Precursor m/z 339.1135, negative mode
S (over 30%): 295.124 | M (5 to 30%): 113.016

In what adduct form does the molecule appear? [M-H]-
Formula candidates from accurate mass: C14H20N4O4S (+0.7 ppm), C17H17ClN6 (+1.3 ppm), C20H15F3N2 (+6.0 ppm), C20H21O3P (-6.0 ppm); 72 CHNOPSFCl formulas within 10 ppm
Which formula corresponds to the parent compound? C14H20N4O4S
Loss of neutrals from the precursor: CO2 (carbon dioxide) to 295.124
Functional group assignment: carboxylic acid, amide, urea, piperidine, thiazole
Write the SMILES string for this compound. CN(C)C(=O)N1CCC(C(=O)NCc2nc(C(=O)O)cs2)CC1
Which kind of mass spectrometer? Bruker timsTOF Pro 2
Energy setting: 20 eV
Collision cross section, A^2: 193.6
